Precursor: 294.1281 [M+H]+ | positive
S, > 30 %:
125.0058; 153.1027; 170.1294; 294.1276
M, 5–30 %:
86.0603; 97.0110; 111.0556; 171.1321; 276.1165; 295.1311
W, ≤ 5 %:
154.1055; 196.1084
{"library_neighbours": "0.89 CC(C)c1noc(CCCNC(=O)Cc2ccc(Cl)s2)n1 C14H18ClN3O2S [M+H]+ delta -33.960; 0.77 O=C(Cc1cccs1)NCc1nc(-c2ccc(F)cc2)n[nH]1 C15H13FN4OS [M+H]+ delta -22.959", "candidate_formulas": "C14H19N3O2S (+3.5 ppm), C6H15F4N7O2 (-5.2 ppm), C11H17F2N3O4 (+7.2 ppm), C9H17F2N7S (-8.9 ppm); 28 CHNOPSFCl formulas within 10 ppm", "formula": "C14H19N3O2S", "fragments": "276.1165 C14H18N3OS+; 170.1294 C8H16N3O+; 153.1027 C8H13N2O+; 125.0058 C6H5OS+; 111.0556 C5H7N2O+; 97.0110 C5H5S+; 86.0603 C4H8NO+", "neutral_losses": "H2O (water) to 276.1165", "rdbe": "7", "groups": "amide; thiophene", "smiles": "CC(C)c1noc(CCCNC(=O)Cc2cccs2)n1", "name": "N-{3-[3-(propan-2-yl)-1,2,4-oxadiazol-5-yl]propyl}-2-(thiophen-2-yl)acetamide", "instrument": "Bruker timsTOF Pro 2", "collision_energy": "20 eV"}
